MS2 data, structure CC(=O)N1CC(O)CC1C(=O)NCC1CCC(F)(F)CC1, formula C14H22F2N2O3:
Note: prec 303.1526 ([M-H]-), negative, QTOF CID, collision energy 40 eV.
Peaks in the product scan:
{110.0612, 7} C6H8NO-|{129.0665, 14} C5H9N2O2-|{203.1188, 10} C12H15N2O-|{221.1291, 19} C12H17N2O2-|{223.1251, 31} C12H16FN2O-|{241.1358, 100} C12H18FN2O2-|{243.1290, 3}|{261.1410, 24} C12H19F2N2O2-
